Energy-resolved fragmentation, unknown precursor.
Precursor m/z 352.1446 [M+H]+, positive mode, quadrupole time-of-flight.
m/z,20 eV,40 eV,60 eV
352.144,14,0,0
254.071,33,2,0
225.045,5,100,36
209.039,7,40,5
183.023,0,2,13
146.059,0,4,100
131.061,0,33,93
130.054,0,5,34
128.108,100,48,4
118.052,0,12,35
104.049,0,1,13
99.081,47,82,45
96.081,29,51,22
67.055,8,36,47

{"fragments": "254.071 C9H12N5O2S+, 225.045 C8H9N4O2S+, 128.108 C7H14NO+, 99.081 C6H11O+, 96.081 C6H10N+, 67.055 C5H7+", "formula": "C15H21N5O3S", "smiles": "COCC(NCc1nnnn1-c1ccc(S(C)(=O)=O)cc1)C1CC1"}
